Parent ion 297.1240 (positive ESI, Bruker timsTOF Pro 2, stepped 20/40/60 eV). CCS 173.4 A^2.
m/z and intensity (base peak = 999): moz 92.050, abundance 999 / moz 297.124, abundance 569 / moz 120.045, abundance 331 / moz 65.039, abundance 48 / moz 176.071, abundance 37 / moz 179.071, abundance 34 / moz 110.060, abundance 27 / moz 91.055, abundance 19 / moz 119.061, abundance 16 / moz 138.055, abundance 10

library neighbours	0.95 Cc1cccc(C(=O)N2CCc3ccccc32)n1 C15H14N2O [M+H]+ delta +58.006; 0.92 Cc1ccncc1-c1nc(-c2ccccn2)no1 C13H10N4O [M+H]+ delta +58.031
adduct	[M+H]+
neutral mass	296.1161
formula	C17H16N2O3
smiles	c1(C(=O)OC)ccc2c(c1)CN(C(=O)c1ccc(C)cn1)C2
